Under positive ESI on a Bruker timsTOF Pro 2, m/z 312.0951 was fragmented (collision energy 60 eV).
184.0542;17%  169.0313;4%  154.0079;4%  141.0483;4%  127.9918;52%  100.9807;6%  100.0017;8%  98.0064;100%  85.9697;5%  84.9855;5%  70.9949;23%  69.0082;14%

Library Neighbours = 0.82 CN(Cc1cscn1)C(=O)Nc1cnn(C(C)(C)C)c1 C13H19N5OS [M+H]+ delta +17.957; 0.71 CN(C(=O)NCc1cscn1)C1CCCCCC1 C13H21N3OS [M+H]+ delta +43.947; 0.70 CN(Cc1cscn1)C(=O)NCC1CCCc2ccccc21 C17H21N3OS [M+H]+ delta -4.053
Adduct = [M+H]+
Formula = C12H17N5OS2
Precursor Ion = C12H18N5OS2+
Fragments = 184.0542 C7H10N3OS+; 127.9918 C3H2N3OS+; 98.0064 C4H4NS+; 84.9855 C2HN2S+; 69.0082 C2HN2O+
Smiles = CN(Cc1cscn1)C(=O)Nc1nnc(C(C)(C)C)s1
